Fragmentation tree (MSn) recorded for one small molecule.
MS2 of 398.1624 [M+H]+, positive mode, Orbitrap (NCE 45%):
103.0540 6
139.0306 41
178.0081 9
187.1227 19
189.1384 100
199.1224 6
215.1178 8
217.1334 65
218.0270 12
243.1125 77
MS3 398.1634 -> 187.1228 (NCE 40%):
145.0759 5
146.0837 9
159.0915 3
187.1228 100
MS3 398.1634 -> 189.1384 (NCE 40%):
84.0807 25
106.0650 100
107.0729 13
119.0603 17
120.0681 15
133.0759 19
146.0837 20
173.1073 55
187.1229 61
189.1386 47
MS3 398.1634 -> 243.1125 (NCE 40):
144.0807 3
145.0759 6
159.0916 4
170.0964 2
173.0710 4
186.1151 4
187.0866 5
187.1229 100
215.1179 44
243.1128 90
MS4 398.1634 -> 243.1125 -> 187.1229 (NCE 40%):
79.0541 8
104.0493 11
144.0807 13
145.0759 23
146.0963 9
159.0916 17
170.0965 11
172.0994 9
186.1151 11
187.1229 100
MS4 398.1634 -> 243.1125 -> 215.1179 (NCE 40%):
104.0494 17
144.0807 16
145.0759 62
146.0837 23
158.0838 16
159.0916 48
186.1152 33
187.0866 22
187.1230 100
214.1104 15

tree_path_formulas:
C22H25ClN3O2+ -(C10H10ClNO2)-> C12H15N2+
C22H25ClN3O2+ -(C10H8ClNO2)-> C12H17N2+
C22H25ClN3O2+ -(C8H10ClN)-> C14H15N2O2+ -(C2O2)-> C12H15N2+
C22H25ClN3O2+ -(C8H10ClN)-> C14H15N2O2+ -(CO)-> C13H15N2O+
Formula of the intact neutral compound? C22H24ClN3O2. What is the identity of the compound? N-[2-(4-CHLOROPHENYL)ETHYL]-5-METHYL-6-OXO-5H,6H,6AH,7H,8H,9H,10H-PYRIDO[1,2-A]QUINOXALINE-3-CARBOXAMIDE. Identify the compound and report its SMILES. CN1C(=O)C2CCCCN2c2ccc(C(=O)NCCc3ccc(Cl)cc3)cc21.
